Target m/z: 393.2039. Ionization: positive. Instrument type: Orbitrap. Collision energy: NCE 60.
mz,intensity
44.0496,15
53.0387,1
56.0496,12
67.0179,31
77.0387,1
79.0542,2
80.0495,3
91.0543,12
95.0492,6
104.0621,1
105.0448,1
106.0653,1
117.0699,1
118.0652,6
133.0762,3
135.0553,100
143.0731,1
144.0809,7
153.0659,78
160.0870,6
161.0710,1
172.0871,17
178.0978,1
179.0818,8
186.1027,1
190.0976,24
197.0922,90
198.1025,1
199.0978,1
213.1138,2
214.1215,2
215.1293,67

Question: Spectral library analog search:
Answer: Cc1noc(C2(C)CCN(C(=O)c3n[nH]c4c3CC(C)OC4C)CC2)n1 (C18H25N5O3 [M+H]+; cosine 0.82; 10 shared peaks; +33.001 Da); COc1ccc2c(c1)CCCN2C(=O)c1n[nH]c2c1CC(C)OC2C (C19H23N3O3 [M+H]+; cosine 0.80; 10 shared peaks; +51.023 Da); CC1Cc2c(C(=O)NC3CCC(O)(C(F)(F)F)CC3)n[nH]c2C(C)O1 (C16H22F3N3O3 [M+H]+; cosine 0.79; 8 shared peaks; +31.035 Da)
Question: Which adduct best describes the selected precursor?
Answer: [M+H]+
Question: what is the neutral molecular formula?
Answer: C21H24N6O2
Question: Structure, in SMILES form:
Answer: CC1Cc2c(C(=O)N3CCn4c(Cc5ccccc5)nnc4C3)n[nH]c2C(C)O1
